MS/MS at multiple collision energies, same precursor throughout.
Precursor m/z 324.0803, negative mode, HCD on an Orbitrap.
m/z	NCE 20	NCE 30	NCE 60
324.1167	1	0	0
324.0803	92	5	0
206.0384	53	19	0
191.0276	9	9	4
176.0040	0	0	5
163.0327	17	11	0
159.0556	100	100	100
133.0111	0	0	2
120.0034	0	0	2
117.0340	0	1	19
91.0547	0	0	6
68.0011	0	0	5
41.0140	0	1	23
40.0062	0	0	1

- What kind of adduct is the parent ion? [M-H]-
- Which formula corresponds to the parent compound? C17H15N3O2S
- Which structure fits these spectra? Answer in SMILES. CSc1ccccc1-c1nnc(NC(=O)Cc2ccccc2)o1
